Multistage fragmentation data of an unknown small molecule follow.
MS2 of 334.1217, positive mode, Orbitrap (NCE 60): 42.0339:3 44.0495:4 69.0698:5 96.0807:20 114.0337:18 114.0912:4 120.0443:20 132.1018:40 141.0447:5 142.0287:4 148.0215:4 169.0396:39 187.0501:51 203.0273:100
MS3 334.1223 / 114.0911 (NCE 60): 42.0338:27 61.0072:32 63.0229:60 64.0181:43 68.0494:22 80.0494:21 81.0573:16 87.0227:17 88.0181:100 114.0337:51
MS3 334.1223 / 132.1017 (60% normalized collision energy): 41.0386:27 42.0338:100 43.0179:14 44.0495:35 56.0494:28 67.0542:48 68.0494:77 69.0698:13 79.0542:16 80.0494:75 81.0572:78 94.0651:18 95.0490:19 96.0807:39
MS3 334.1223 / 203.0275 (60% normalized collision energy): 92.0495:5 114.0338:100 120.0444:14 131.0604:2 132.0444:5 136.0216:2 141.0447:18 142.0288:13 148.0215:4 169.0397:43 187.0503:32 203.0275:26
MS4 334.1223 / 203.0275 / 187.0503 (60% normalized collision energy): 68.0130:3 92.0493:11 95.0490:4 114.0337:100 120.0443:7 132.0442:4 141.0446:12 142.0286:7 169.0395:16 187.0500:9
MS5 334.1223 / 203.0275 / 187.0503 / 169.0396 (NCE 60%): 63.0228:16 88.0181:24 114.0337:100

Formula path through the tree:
C16H20N3O3S+, minus C10H8N2O2S gives C6H12NO+
C16H20N3O3S+, minus C10H6N2OS gives C6H14NO2+
C16H20N3O3S+, minus C6H13NO2 gives C10H7N2OS+
Adduct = [M+H]+
Formula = C16H19N3O3S
Smiles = O=C(c1ncsc1Nc1ccccc1)N1CC(CO)C(CO)C1
